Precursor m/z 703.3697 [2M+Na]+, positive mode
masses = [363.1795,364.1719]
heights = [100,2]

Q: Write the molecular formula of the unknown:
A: C19H24N4O2
Q: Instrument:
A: Bruker timsTOF Pro 2
Q: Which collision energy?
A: 20/40/60 eV combined
Q: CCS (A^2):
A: 267.2
